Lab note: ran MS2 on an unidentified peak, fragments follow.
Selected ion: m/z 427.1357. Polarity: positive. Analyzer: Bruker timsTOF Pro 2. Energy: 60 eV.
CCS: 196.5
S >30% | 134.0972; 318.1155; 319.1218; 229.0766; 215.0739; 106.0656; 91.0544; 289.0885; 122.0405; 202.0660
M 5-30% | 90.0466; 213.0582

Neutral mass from [M+H]+: 427.1357 - 1.0073 = 426.1284 Da.
Formula: C20H19FN6O2S, +2.3 ppm, RDBE 14 (one of 243 candidates at 10 ppm).
Given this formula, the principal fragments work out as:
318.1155 C18H13FN5+, loss of C2H7NO2S
215.0739 C11H8FN4+, loss of C9H12N2O2S
213.0582 C11H6FN4+, loss of C9H14N2O2S
106.0656 C7H8N+, loss of C13H12FN5O2S
91.0544 C7H7+, loss of C13H13FN6O2S; benzyl/tropylium
Here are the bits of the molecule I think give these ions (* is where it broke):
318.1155 *c1ccc(CNc2ccc3nnc(-c4cccc(F)c4)n3n2)cc1
215.0739 *c1ccc2nnc(-c3cccc(F)c3)n2n1
213.0582 *c1ccc2nnc(-c3cccc(F)c3)n2n1
106.0656 *NCc1ccc(*)cc1
The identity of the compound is CCNS(=O)(=O)c1ccc(CNc2ccc3nnc(-c4cccc(F)c4)n3n2)cc1, formula C20H19FN6O2S.
